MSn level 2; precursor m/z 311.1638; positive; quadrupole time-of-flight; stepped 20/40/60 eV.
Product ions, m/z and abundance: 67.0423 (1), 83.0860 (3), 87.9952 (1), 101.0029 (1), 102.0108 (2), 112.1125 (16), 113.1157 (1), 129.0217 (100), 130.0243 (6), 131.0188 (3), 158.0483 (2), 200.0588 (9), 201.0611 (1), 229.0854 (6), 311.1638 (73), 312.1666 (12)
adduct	[M+H]+
formula	C15H23ClN4O
smiles	Cn1cc(Cl)c(CNC(=O)C2CN(C3CCCCC3)C2)n1
